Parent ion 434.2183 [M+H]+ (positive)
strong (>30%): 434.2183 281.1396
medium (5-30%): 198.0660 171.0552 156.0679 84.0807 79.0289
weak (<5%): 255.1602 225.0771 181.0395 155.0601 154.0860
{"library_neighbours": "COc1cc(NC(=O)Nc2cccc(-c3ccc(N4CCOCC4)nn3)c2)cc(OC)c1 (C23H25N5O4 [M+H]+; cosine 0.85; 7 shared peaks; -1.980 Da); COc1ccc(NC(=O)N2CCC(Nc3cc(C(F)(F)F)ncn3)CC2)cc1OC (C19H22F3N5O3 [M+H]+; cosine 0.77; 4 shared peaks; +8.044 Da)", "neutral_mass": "433.2114", "candidate_formulas": "C24H35NO2S2 (+0.2 ppm), C16H37ClN3O6P (+0.4 ppm), C24H27N5O3 (-0.8 ppm); 54 CHNOPSFCl formulas within 5 ppm", "formula": "C24H27N5O3", "precursor_ion": "C24H28N5O3+", "fragments": "281.1396 C16H17N4O+, 198.0660 C11H8N3O+, 84.0807 C5H10N+", "diagnostic_ions": "84.0807 = tetrahydropyridinium (piperidine type)", "name": "3-(2,4-DIMETHOXYPHENYL)-1-{3-[6-(PIPERIDIN-1-YL)PYRIDAZIN-3-YL]PHENYL}UREA", "smiles": "COc1ccc(NC(=O)Nc2cccc(-c3ccc(N4CCCCC4)nn3)c2)c(OC)c1", "instrument": "Orbitrap ID-X, MSn scans merged into one pseudo-MS2", "collision_energy": "merged NCE 20/40/45/60"}
